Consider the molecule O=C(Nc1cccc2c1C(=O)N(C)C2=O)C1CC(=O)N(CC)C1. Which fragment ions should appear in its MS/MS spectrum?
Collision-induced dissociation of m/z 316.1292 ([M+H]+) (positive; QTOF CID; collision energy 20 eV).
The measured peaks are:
m/e       abundance assignment
=============================
84.0446   0.15      C4H6NO+
112.0391  0.04      C5H6NO2+
112.0759  1.00      C6H10NO+
140.0709  0.47      C7H10NO2+
177.0658  0.21      C9H9N2O2+
259.0714  0.16      C13H11N2O4+
298.1189  0.05      C16H16N3O3+
316.1292  0.65      C16H18N3O4+
